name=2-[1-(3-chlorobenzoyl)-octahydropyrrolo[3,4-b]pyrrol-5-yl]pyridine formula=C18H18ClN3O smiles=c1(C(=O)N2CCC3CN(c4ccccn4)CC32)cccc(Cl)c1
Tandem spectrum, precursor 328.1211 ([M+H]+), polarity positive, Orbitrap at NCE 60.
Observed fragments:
138.994, 100 = C7H4ClO+ | 107.060, 11 = C6H7N2+ | 129.010, 11 | 173.107, 2 = C11H13N2+
